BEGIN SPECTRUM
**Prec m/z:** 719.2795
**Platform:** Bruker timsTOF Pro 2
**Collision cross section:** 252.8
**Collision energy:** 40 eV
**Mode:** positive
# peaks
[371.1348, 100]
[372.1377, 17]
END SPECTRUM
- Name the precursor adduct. [2M+Na]+
- How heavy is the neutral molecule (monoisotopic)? 348.1447
- MolecularFormula: C17H16N8O
